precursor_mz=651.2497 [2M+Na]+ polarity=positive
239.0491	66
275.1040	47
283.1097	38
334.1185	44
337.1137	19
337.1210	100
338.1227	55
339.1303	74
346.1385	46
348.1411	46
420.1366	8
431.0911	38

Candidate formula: C14H22N2O4S. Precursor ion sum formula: C28H44N4NaO8S2+. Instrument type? Bruker timsTOF Pro 2. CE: 20/40/60 eV combined. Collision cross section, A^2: 236.4.
